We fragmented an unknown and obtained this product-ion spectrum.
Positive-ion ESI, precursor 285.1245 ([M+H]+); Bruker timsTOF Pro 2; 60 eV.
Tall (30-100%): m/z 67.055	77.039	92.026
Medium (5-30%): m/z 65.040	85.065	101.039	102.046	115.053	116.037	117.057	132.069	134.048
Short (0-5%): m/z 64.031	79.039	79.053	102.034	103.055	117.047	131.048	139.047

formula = C16H16N2O3
smiles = C#CCOc1cccc(-c2noc(C3CCOCC3)n2)c1
